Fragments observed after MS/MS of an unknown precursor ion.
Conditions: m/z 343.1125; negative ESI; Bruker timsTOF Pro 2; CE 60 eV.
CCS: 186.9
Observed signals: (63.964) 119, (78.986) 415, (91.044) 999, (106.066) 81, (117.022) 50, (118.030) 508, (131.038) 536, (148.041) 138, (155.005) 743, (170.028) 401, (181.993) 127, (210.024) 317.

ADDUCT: [M-H]-
FORMULA: C18H20N2O3S
SMILES: CC1Cc2ccccc2N1CC(=O)Nc1cccc(S(C)(=O)=O)c1
